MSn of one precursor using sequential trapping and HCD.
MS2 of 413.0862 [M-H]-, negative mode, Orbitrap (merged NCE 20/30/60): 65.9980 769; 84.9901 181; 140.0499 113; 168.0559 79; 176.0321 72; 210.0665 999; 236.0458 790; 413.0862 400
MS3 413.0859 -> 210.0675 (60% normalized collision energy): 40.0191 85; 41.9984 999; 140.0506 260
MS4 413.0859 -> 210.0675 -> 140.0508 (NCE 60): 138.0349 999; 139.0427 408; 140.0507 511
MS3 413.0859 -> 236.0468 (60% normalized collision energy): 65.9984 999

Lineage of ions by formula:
C20H12F3N4O3- -(C8H4F3NO2)-> C12H8N3O-
C20H12F3N4O3- -(C7H6F3NO)-> C13H6N3O2-
Q: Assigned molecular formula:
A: C20H13F3N4O3
Q: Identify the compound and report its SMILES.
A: O=C(Cc1nnc(-c2ccc3ncccc3c2)o1)Nc1ccc(OC(F)(F)F)cc1
